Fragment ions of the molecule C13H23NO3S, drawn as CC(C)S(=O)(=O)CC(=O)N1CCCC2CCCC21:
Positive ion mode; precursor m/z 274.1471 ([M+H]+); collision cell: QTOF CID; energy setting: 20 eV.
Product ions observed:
abundant: 274.1476 [C13H24NO3S+]; 166.0539 [C5H12NO3S+]; 168.1391 [C10H18NO+]; 109.1015 [C8H13+]
less abundant: 178.0539 [C6H12NO3S+]; 124.0067; 167.1309 [C10H17NO+]; 67.0544 [C5H7+]
low abundance: 126.1283 [C8H16N+]; 152.1077 [C9H14NO+]; 168.0510; 214.0898 [C10H16NO2S+]; 232.1013 [C10H18NO3S+]; 138.0923 [C8H12NO+]
CCS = 160.2
